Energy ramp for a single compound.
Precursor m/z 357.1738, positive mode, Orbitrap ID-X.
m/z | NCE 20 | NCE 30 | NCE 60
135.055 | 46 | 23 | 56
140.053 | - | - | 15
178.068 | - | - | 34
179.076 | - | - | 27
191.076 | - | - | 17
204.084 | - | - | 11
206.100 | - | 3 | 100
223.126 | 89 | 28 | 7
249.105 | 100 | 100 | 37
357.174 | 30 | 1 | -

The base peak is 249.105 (C13H17N2OS+) when the collision energy is low and 206.100 (C12H16NS+) when it is high.
Which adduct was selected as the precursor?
[M+H]+
What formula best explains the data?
C19H24N4OS
Resolved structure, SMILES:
O=C(NCc1ccncc1)N1CCC(c2nc3c(s2)CCCC3)CC1
